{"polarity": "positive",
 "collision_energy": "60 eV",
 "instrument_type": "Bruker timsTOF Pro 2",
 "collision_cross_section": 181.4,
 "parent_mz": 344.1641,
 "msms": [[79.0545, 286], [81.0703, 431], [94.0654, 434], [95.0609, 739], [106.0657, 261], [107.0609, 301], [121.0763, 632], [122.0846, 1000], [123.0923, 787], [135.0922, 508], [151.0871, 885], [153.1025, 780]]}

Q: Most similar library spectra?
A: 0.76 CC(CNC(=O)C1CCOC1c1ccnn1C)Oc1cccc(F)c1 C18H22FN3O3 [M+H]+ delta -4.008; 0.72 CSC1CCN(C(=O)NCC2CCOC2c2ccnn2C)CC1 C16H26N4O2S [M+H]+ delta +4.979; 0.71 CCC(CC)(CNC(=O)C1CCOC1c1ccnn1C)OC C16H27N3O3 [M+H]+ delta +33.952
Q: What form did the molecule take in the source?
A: [M+H]+
Q: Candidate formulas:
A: C15H25N3O4S (+0.7 ppm), C13H30NO5PS (-4.1 ppm), C11H27ClN5O3P (+8.2 ppm); 50 CHNOPSFCl formulas within 10 ppm
Q: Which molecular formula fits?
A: C15H25N3O4S
Q: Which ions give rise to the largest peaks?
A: 151.0871 C8H11N2O+; 123.0923 C7H11N2+; 122.0846 C7H10N2+
Q: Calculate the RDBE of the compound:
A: 5
Q: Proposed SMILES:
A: Cn1nccc1C1OCCC1CNS(=O)(=O)CC1CCOCC1
Q: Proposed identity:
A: N-{[(2R,3S)-2-(1-methyl-1H-pyrazol-5-yl)oxolan-3-yl]methyl}-1-(oxan-4-yl)methanesulfonamide
